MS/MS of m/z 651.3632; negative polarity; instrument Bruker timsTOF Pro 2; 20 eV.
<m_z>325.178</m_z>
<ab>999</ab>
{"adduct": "[2M-H]-", "formula": "C17H22N6O"}
